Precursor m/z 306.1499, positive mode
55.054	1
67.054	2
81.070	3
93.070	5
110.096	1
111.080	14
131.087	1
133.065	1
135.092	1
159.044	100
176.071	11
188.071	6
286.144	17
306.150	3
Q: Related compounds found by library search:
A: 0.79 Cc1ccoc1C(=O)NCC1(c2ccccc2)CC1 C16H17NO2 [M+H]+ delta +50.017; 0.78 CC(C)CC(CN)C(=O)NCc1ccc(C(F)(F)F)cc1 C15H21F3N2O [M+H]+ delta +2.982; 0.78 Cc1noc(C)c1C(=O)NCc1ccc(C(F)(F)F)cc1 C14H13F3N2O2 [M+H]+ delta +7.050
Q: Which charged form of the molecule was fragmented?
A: [M+H]+
Q: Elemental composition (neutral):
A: C17H20FNO3
Q: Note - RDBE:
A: 8
Q: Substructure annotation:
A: amide, benzene ring, furan
Q: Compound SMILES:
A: Cc1cccc2oc(C(=O)NCC3(CF)CCOCC3)cc12
Q: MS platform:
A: Orbitrap ID-X
Q: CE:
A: 30% (normalized)
